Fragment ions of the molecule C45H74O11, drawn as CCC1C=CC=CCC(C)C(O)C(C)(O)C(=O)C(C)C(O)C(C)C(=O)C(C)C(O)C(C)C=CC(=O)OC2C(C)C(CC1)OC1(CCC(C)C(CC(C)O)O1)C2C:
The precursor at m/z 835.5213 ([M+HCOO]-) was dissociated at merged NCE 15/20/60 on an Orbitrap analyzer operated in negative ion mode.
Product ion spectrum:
+++ 30-100%: 81.034	109.029	113.060	129.055	243.123	533.347	573.378
++ 5-30%: 71.013	101.060	141.055	545.383	789.514
